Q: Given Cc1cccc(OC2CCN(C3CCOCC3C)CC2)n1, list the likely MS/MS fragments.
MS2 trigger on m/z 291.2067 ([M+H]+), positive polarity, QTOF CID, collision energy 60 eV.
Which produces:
110.0606;100 92.0502;77 81.0704;13 96.0818;13 84.0813;13 82.0655;11 79.0550;11 94.0657;11 77.0393;5 162.0923;4 80.0502;2
